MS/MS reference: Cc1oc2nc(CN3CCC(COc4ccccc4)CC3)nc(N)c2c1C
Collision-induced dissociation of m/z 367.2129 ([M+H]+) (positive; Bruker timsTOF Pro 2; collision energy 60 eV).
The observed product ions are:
Peak|m/e|intensity
1|176.082|100
2|149.071|84
3|135.056|59
4|107.060|27
5|137.071|22
6|147.056|18
7|110.096|13
8|92.050|12
9|117.045|12
10|80.050|10
11|94.065|9
